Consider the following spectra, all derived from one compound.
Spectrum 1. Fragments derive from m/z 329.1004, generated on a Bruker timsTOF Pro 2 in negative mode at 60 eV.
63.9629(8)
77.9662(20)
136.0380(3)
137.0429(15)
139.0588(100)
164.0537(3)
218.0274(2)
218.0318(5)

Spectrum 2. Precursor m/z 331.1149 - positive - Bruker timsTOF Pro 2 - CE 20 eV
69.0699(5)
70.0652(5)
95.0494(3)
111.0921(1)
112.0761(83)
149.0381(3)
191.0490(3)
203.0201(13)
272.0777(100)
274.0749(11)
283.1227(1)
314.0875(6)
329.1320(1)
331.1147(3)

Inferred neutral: 330.1077 from 329.1004 as [M-H]-, 330.1076 from 331.1149 as [M+H]+
Formula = C14H22N2O3S2
Fragments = from the [M-H]- precursor, 218.0318 C8H12NO2S2-; 139.0588 C8H11S-; 137.0429 C8H9S-; 77.9662 NO2S-; 63.9629 O2S-
Smiles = c1cc(S(=O)(=O)NC2(CC(N)=O)CCC2)sc1C(C)(C)C
